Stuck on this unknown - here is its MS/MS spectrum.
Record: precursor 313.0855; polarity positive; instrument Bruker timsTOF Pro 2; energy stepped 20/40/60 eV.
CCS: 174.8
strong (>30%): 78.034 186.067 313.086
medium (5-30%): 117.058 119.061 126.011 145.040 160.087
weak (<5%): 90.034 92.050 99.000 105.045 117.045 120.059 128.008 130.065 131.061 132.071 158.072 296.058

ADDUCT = [M+H]+
FORMULA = C16H13ClN4O
NAME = N-(2-chlorophenyl)-5-methyl-1-(pyridin-2-yl)-1H-pyrazole-4-carboxamide
SMILES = Cc1c(C(=O)Nc2ccccc2Cl)cnn1-c1ccccn1
